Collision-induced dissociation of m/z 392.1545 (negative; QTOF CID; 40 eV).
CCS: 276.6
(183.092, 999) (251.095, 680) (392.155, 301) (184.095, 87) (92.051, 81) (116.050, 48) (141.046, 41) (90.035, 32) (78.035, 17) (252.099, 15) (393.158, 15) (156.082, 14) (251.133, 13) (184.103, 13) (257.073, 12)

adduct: [M-H]-
candidate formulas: C21H23N5OS (-1.4 ppm), C21H29ClNO2P (-1.7 ppm), C23H24ClN3O (+2.5 ppm), C26H20FN3 (-6.0 ppm); 99 CHNOPSFCl formulas within 10 ppm
formula: C21H23N5OS
fragments: 183.092 C12H11N2-, 141.046 C9H5N2-, 92.051 C6H6N-
smiles: O=C(Nc1nc(CN2CCCC2)cs1)c1cc(C2CC2)nn1-c1ccccc1
